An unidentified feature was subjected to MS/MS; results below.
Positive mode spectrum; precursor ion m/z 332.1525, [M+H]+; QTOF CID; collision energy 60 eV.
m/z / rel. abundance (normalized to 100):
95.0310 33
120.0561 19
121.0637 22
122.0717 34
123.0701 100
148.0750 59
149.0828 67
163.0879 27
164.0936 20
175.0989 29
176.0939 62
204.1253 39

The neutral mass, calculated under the [M+H]+ assumption, is 332.1525 - 1.0073 = 331.1452 Da.
formula_candidates=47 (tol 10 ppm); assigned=C16H18FN5O2; error=+2.3 ppm; rdbe=10
Subformula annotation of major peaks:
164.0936 C7H10N5+, loss of C9H9FO2
148.0750 C9H10NO+, loss of C7H9FN4O
121.0637 C8H9O+, loss of C8H10FN5O
95.0310 C6H4F+, loss of C10H15N5O2
Structural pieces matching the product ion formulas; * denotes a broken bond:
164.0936 *Nc1cc(CC)nc2ncnn12
95.0310 *c1cccc(F)c1
Candidate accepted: CCc1cc(NCC(O)COc2cccc(F)c2)n2ncnc2n1, C16H18FN5O2.
